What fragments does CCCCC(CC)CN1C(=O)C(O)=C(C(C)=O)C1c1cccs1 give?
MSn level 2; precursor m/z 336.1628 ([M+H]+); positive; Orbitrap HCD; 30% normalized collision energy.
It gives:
# M/Z,intensity,assignment
179.016,100,C9H7O2S+
137.006,97,C7H5OS+
224.165,35,C13H22NO2+
154.050,5,C7H8NO3+
126.055,4,C6H8NO2+
252.159,4,C14H22NO3+
182.154,3,C11H20NO+
294.152,3,C16H24NO2S+
112.039,2,C5H6NO2+
71.085,2,C5H11+
